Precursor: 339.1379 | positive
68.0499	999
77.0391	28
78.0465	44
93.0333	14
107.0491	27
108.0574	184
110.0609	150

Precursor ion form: [M+H]+
Formula: C16H22N2O4S
What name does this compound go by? [(3,5-dimethyl-1,2-oxazol-4-yl)methyl][2-(3-methoxybenzenesulfonyl)ethyl]methylamine
Assigned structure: COc1cccc(S(=O)(=O)CCN(C)Cc2c(C)noc2C)c1
MS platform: Bruker timsTOF Pro 2
Collision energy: 60 eV
CCS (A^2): 178.2
